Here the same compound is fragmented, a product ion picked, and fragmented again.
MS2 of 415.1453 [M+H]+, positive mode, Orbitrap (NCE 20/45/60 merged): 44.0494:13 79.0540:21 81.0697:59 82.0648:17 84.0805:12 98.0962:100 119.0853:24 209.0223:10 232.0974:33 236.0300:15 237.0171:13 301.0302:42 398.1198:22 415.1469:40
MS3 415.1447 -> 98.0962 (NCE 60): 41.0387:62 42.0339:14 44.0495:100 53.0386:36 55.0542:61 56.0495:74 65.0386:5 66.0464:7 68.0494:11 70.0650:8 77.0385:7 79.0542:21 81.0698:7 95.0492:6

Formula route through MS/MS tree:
C17H21F6N2O3+ -(C11H9F6NO3)-> C6H12N+
{"formula": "C17H20F6N2O3", "name": "flecainide", "smiles": "O=C(NCC1CCCCN1)c1cc(OCC(F)(F)F)ccc1OCC(F)(F)F"}
